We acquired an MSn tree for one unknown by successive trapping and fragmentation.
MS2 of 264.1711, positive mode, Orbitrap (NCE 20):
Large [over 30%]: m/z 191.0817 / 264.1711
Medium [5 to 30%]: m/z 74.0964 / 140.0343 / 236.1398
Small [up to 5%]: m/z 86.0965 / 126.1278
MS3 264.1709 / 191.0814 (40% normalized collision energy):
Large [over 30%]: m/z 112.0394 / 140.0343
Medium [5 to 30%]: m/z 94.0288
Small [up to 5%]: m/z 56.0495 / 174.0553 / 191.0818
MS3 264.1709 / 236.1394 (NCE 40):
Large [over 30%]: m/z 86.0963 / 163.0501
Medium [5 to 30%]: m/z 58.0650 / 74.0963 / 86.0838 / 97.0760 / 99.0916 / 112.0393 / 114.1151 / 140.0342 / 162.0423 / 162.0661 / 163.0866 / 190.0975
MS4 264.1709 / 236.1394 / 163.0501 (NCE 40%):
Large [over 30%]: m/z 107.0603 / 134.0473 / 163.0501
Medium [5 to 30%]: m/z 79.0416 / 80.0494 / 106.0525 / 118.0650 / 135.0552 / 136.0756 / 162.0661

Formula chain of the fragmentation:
C14H22N3O2+, minus C4H11N gives C10H11N2O2+
C14H22N3O2+, minus C2H4 gives C12H18N3O2+, minus C4H11N gives C8H7N2O2+
- Ionization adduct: [M+H]+
- Formula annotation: C14H21N3O2
- Connectivity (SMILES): CCN(CC)C1CCN(C(=O)c2cccc(=O)[nH]2)C1
- Name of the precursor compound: 6-[3-(diethylamino)pyrrolidine-1-carbonyl]-1,2-dihydropyridin-2-one
